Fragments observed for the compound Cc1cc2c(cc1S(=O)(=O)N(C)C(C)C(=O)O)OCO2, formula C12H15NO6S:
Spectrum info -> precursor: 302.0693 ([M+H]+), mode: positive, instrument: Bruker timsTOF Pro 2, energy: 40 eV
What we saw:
# S (30-100%)
135.044
# M (5-30%)
77.040 / 79.055 / 105.034 / 151.039
